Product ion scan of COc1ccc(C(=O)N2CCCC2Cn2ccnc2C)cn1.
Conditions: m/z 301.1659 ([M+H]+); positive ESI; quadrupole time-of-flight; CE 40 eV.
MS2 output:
high at m/z 136.040 219.114.
mid at m/z 108.045.
low at m/z 95.014.
